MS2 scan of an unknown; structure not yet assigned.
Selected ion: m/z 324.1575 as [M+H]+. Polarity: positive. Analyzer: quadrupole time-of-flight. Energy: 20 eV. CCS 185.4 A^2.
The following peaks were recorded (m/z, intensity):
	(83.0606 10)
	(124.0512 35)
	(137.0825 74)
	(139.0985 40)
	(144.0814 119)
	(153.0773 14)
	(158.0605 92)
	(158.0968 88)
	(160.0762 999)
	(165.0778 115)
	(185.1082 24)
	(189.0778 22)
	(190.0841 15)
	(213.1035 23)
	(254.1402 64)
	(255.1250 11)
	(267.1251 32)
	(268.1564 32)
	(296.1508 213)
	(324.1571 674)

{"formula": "C16H17N7O", "name": "4-{2-methyl-5H,6H,7H,8H-[1,2,4]triazolo[1,5-a]pyrazine-7-carbonyl}-1-(3-methylphenyl)-1H-1,2,3-triazole", "smiles": "Cc1cccc(-n2cc(C(=O)N3CCn4nc(C)nc4C3)nn2)c1"}
